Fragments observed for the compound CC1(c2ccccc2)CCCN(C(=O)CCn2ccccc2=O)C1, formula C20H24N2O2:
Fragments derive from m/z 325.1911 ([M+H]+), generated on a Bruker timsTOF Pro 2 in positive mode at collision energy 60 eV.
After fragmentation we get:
Major [> 30 %]: 91.054 / 96.045
Moderate [5–30 %]: 78.034 / 81.070 / 98.097 / 105.070 / 115.054 / 117.070 / 131.086
Minor [≤ 5 %]: 65.039 / 77.039 / 79.054 / 103.055 / 129.071 / 159.115 / 176.144
CCS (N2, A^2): 173.6
